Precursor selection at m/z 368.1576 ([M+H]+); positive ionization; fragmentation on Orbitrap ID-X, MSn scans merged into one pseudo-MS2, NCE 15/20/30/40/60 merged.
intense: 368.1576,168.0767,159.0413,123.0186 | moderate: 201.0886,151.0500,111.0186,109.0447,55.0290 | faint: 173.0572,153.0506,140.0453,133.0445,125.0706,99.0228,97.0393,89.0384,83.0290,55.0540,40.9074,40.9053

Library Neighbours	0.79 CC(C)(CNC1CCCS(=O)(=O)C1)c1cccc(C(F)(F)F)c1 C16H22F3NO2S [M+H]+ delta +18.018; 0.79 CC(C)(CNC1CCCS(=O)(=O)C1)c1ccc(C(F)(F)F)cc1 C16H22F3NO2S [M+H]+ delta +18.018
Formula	C18H20F3N3O2
Precursor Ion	C18H21F3N3O2+
Fragments	201.0886 C11H12F3+; 168.0767 C7H10N3O2+; 159.0413 C8H6F3+; 151.0500 C7H7N2O2+; 123.0186 C5H3N2O2+; 111.0186 C4H3N2O2+; 109.0447 C7H6F+; 55.0290 C2H3N2+
Smiles	CC(C)C(NC(=O)c1cnn2c1OCCC2)c1cccc(C(F)(F)F)c1
